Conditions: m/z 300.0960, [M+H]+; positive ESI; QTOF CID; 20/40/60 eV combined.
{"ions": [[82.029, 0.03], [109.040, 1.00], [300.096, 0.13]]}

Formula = C13H12F3N3O2
Precursor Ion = C13H13F3N3O2+
Fragments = 109.040 C5H5N2O+
Rdbe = 8
Smiles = C(F)(F)COc1cc(F)ccc1NC(=O)c1cnn(C)c1
